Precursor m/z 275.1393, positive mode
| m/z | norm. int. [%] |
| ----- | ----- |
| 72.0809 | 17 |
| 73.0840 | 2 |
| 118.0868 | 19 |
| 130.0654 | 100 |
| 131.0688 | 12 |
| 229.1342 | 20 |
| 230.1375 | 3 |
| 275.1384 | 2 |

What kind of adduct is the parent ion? [M+H]+. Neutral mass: 274.1317. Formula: C15H18N2O3. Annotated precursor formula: C15H19N2O3+. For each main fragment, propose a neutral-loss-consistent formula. 229.1342 C14H17N2O+; 130.0654 C9H8N+; 118.0868 C5H12NO2+; 72.0809 C4H10N+. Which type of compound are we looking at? Organic acids and derivatives > Carboxylic acids and derivatives. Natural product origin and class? Amino acids and Peptides > Small peptides. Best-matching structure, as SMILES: CC(C)C(NC(=O)Cc1c[nH]c2ccccc12)C(=O)O. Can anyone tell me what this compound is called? 2-[2-(1H-indol-3-yl)acetamido]-3-methylbutanoic acid. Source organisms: Solanum lycopersicum. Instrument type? Bruker timsTOF Pro 2. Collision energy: 20 eV. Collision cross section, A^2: 162.2.
